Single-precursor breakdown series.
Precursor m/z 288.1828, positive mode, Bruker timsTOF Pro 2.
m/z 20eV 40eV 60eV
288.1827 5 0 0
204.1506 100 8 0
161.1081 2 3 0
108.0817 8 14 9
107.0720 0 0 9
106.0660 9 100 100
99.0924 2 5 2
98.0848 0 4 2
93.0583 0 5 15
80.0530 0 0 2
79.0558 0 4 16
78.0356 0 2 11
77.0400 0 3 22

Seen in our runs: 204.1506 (C12H18N3+) tops the low-energy scan, 106.0660 (C7H8N+) tops the high-energy scan.
Adduct: [M+H]+
Formula: C15H21N5O
Smiles: Cc1noc(C2CN(Cc3cccnc3C)CCN2C)n1
